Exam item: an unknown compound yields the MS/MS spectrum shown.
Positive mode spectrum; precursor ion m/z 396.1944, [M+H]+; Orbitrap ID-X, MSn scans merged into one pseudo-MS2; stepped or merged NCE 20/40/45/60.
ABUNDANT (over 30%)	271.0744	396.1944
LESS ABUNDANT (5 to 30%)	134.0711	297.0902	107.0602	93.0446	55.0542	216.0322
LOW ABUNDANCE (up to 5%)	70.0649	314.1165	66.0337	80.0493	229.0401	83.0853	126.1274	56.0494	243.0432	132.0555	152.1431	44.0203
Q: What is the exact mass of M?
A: 395.1877
Q: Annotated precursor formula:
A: C22H27ClN5+
Q: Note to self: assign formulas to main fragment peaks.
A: 314.1165 C16H17ClN5+, 297.0902 C16H14ClN4+, 271.0744 C14H12ClN4+, 70.0649 C4H8N+, 55.0542 C4H7+
Q: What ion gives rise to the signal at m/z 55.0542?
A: C4H7+
Q: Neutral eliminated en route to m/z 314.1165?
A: C6H10
Q: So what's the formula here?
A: C22H26ClN5
Q: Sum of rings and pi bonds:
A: 12
Q: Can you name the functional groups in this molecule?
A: tertiary amine, benzene ring, piperazine, pyrazole, aryl chloride
Q: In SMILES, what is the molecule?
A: Clc1ccc(-c2cc3c(N4CCN(C5CCCCC5)CC4)nccn3n2)cc1
